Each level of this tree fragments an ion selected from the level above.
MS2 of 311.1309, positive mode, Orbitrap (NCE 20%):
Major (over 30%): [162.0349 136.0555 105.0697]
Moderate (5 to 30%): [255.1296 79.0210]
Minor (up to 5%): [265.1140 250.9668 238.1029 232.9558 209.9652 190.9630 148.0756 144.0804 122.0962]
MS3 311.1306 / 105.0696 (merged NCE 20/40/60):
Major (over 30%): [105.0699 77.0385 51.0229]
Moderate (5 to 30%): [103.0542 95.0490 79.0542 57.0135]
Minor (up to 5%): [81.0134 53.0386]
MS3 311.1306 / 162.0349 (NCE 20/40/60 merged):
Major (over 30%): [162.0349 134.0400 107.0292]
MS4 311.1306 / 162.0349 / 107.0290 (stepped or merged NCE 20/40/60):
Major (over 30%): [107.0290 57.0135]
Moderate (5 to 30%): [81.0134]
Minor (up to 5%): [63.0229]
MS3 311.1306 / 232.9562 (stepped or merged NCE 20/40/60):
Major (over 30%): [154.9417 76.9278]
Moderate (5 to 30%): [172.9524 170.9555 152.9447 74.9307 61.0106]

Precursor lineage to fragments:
C17H16FN4O+, minus C9H7FN4O gives C8H9+
What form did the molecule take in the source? [M+H]+. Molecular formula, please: C17H15FN4O. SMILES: O=C(NCCc1ccccc1)c1cn(-c2cccc(F)c2)nn1. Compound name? 1-(3-fluorophenyl)-N-(2-phenylethyl)-1H-1,2,3-triazole-4-carboxamide.
